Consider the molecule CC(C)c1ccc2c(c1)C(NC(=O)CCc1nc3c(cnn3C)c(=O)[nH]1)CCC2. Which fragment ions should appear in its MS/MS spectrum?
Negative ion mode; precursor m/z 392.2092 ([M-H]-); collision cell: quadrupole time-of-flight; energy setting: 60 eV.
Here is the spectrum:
- big peaks: 175.063
- mid-size peaks: 79.031; 160.039; 162.055; 177.078; 203.057
- small peaks: 120.044; 134.023; 148.039; 149.047; 202.050
